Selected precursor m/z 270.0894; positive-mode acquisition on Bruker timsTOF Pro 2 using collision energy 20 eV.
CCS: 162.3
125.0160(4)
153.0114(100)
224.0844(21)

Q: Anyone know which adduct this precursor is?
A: [M+H]+
Q: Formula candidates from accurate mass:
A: C13H16ClNO3 (+0.9 ppm), C7H17ClN5O2P (+4.8 ppm), C9H9F2N7O (-5.7 ppm), C19H11NO (-7.2 ppm); 24 CHNOPSFCl formulas within 10 ppm
Q: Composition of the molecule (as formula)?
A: C13H16ClNO3
Q: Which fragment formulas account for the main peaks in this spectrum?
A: 224.0844 C12H15ClNO+, 153.0114 C8H6ClO+, 125.0160 C7H6Cl+
Q: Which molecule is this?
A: (2R)-2-[(3-chloro-5-methylphenyl)formamido]-3-methylbutanoic acid
Q: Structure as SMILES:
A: Cc1cc(Cl)cc(C(=O)NC(C(=O)O)C(C)C)c1
